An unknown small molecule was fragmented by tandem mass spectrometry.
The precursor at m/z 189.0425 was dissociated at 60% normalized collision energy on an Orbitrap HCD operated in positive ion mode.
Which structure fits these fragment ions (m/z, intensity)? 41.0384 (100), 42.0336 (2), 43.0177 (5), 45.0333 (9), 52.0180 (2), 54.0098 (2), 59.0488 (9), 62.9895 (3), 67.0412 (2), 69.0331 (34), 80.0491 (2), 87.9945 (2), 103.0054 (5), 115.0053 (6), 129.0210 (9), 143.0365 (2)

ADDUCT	[M+H]+
FORMULA	C7H9ClN2O2
RDBE	4
GROUPS	carboxylic acid, pyrazole, aryl chloride
SMILES	CC(Cn1cc(Cl)cn1)C(=O)O
